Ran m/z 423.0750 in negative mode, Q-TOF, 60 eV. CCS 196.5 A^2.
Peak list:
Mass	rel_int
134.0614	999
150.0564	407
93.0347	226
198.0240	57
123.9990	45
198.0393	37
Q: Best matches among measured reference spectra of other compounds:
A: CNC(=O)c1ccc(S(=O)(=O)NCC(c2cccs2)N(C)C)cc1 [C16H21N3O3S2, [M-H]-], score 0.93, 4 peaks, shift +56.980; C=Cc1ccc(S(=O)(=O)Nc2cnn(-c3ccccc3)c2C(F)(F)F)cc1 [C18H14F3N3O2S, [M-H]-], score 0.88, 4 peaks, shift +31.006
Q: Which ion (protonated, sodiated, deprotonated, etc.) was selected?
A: [M-H]-
Q: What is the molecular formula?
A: C18H15F3N4O3S
Q: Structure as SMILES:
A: CNC(=O)c1ccc(S(=O)(=O)Nc2cnn(-c3ccccc3)c2C(F)(F)F)cc1
